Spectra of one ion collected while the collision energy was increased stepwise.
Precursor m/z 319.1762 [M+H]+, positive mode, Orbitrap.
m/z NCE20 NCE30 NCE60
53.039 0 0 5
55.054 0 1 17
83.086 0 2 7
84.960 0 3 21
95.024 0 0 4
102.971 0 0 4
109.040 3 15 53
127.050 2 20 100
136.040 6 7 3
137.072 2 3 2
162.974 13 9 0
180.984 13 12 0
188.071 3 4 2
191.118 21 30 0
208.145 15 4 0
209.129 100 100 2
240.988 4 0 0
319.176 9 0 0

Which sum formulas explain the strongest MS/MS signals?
208.145 C11H18N3O+, 191.118 C11H15N2O+, 127.050 C5H7N2O2+, 109.040 C5H5N2O+, 55.054 C4H7+
Predicted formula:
C16H22N4O3
Tentative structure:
Cc1cc(C(=O)NC2CCC(=O)NC2=O)nn1C1CCCCC1
